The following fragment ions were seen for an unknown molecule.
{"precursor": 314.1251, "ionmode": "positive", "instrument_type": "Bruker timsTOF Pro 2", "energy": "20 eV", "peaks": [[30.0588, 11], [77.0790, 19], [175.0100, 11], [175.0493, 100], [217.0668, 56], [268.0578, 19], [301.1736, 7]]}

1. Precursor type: [M+H]+
2. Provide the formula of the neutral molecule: C15H15N5O3
3. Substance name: 3-(2,4-dioxo-1,2,3,4-tetrahydroquinazolin-1-yl)-N-(3-methyl-1H-pyrazol-5-yl)propanamide
4. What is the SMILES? Cc1cc(NC(=O)CCn2c(=O)[nH]c(=O)c3ccccc32)[nH]n1
